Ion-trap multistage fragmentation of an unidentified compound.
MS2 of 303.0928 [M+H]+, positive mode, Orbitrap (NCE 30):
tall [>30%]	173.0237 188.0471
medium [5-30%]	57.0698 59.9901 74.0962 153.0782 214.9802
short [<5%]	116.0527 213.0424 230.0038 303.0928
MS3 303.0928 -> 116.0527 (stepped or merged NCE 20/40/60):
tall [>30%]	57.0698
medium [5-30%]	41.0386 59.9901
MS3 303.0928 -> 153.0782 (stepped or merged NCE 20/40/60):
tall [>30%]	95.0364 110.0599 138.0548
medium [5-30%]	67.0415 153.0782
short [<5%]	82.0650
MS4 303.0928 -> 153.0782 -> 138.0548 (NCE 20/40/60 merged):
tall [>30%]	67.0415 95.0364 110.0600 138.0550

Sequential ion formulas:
C13H20ClN2O2S+ -(C8H10ClNO2)-> C5H10NS+
Write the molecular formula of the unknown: C13H19ClN2O2S. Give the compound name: 1-(4-chloro-2,5-dimethoxyphenyl)-3-(2-methylpropyl)thiourea. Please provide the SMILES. COc1cc(NC(=S)NCC(C)C)c(OC)cc1Cl.
